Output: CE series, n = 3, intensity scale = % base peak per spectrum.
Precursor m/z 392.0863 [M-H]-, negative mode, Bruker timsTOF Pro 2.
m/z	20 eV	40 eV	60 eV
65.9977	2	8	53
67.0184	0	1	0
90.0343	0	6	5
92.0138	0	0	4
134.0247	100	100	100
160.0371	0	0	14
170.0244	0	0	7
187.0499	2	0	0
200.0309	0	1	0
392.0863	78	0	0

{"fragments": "134.0247 C7H4NO2-, 65.9977 C3NO-", "formula": "C18H14F3N3O4", "smiles": "CN(CC(=O)Nc1ccccc1C(F)(F)F)C(=O)c1cc(-c2ccco2)on1"}
